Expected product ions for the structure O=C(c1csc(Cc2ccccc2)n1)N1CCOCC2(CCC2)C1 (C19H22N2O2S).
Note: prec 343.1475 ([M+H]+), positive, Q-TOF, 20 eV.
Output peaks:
- High, above 30% of base peak: 245.075, 263.086, 343.148
- Mid, 5-30%: 124.112, 202.033, 220.043, 297.132, 298.135
- Low, below 5%: 201.048, 246.059
